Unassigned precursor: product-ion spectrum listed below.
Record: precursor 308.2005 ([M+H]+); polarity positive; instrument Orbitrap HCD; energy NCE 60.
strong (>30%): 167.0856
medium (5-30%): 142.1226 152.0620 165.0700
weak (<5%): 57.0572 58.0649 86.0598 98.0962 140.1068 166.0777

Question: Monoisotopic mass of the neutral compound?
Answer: 307.1936
Question: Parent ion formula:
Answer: C21H26NO+
Question: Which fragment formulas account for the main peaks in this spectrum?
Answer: 167.0856 C13H11+; 166.0777 C13H10+; 165.0700 C13H9+; 142.1226 C8H16NO+; 140.1068 C8H14NO+; 98.0962 C6H12N+
Question: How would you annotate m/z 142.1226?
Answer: C8H16NO+
Question: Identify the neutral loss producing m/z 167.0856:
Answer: C8H15NO
Question: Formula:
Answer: C21H25NO
Question: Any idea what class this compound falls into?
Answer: Benzenoids > Benzene and substituted derivatives > Diphenylmethanes
Question: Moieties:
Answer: tertiary amine, benzene ring, piperidine, pyrrolidine
Question: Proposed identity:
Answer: benztropine
Question: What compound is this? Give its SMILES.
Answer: CN1C2CCC1CC(OC(c1ccccc1)c1ccccc1)C2
